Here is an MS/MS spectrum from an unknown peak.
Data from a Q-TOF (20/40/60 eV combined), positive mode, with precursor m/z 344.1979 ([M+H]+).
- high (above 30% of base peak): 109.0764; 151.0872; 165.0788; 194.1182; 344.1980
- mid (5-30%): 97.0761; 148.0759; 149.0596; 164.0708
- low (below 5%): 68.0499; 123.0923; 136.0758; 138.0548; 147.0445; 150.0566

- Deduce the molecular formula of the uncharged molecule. C19H25N3O3
- Annotated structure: CCOc1cc2c(cc1NC(=O)CCc1cn(C)nc1C)OC(C)C2
- Name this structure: 3-(1,3-dimethyl-1H-pyrazol-4-yl)-N-(5-ethoxy-2-methyl-2,3-dihydro-1-benzofuran-6-yl)propanamide
